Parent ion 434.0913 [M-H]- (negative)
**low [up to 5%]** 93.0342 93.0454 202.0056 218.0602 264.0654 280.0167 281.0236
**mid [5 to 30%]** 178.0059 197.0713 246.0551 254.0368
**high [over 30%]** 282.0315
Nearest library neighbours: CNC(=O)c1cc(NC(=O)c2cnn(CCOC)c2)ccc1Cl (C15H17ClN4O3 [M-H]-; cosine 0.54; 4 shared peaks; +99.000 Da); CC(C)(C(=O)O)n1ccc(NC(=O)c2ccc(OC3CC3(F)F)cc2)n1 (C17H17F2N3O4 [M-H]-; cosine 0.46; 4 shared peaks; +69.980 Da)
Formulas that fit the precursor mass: C23H18ClN3O4 (0.0 ppm), C16H23ClF4NO4P (-0.8 ppm), C13H18F5N5O4S (-3.2 ppm), C11H20F3N7O4S2 (+3.6 ppm), C14H22F4N3O4PS (-4.4 ppm); 129 CHNOPSFCl formulas within 5 ppm
Neutral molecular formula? C23H18ClN3O4
Chemical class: Organoheterocyclic compounds > Quinolines and derivatives > Hydroxyquinolines
Can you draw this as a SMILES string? O=C(O)COc1ccccc1C(Nc1ccccn1)c1cc(Cl)c2cccnc2c1O
Give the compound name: Mcl1-IN-1
MS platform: Orbitrap ID-X
Collision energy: NCE 60%
